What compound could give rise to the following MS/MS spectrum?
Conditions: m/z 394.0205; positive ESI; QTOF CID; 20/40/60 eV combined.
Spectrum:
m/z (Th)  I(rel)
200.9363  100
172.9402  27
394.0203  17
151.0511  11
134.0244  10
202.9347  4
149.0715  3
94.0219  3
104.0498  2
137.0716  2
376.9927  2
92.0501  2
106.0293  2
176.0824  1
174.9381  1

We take [M+H]+, so the intact neutral weighs 394.0205 - 1.0073 = 393.0132 Da.
Elemental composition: C16H13BrFN3O3, +2.0 ppm, RDBE 11.
Fragment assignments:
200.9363 C7H3BrFO+, loss of C9H11N3O2
172.9402 C6H3BrF+, loss of C10H11N3O3
Fragment-to-structure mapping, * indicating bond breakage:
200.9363 *C(=O)c1cc(F)ccc1Br
172.9402 *c1cc(F)ccc1Br
What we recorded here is 5-[2-(2-bromo-5-fluorobenzoyl)-2-azabicyclo[2.1.1]hexan-5-yl]-1,3-oxazole-4-carboxamide, with formula C16H13BrFN3O3 and SMILES NC(=O)c1ncoc1C1C2CC1N(C(=O)c1cc(F)ccc1Br)C2.
